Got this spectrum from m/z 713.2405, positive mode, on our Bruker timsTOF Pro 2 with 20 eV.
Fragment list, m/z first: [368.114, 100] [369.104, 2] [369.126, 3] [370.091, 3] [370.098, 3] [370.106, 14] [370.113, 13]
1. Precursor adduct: [2M+Na]+
2. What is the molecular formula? C18H20ClN3O2
